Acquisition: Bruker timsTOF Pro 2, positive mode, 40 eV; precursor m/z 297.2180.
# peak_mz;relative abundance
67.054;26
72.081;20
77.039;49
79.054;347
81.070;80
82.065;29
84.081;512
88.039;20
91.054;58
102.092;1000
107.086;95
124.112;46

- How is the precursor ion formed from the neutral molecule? [M+H]+
- Which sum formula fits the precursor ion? C16H29N2O3+
- Major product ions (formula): 124.112 C8H14N+; 107.086 C8H11+; 102.092 C5H12NO+; 91.054 C7H7+; 84.081 C5H10N+; 81.070 C6H9+; 79.054 C6H7+; 77.039 C6H5+
- Which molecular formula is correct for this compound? C16H28N2O3
- Calc. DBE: 4
- Write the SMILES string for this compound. CCOC1CC(NC(=O)N(CCO)C2CC2)C12CCCC2
